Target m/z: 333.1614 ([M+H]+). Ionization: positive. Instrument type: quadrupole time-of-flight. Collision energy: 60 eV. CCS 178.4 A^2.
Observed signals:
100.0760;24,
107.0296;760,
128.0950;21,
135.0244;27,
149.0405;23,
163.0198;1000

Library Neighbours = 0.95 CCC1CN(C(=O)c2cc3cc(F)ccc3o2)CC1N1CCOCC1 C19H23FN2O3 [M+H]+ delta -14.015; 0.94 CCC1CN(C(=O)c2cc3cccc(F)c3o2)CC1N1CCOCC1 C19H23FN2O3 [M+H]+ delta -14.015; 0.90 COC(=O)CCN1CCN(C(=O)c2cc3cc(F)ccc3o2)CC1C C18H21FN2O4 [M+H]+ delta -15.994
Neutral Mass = 332.1536
Formula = C18H21FN2O3
Fragments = 163.0198 C9H4FO2+; 107.0296 C7H4F+
Rdbe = 9
Smiles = CC1CN(C(=O)c2cc3cccc(F)c3o2)CC1N1CCOCC1
